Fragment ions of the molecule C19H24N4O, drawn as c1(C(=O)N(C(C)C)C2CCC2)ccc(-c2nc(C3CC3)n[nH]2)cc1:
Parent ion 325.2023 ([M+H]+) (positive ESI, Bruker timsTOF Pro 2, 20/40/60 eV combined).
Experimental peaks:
90.0344: 7 / 104.0501: 4 / 117.0453: 8 / 156.0660: 4 / 157.0733: 3 / 184.0877: 30 / 186.1030: 22 / 198.1028: 4 / 211.0979: 9 / 212.0827: 100 /
229.1091: 11 / 240.1497: 3 / 241.1085: 3 / 271.1558: 14 / 283.1554: 17 / 325.2029: 100
CCS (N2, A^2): 187.8
